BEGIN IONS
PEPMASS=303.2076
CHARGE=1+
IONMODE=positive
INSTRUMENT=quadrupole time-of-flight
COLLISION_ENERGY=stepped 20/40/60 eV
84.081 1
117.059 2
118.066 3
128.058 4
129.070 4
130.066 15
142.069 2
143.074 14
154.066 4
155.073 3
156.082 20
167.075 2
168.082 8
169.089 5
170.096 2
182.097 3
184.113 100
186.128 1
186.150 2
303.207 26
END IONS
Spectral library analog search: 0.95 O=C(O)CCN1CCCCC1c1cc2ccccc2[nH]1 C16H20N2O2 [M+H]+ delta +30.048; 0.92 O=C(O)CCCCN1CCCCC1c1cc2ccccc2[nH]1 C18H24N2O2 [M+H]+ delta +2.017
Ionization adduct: [M+H]+
Which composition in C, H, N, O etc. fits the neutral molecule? C18H26N2O2
Which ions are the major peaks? 184.113 C13H14N+; 169.089 C12H11N+; 168.082 C12H10N+; 156.082 C11H10N+; 154.066 C11H8N+; 143.074 C10H9N+; 130.066 C9H8N+; 129.070 C10H9+
Identify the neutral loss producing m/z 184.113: C5H13NO2
Compute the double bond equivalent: 7
Inferred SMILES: CCOCC(O)CN1CCCCC1c1cc2ccccc2[nH]1
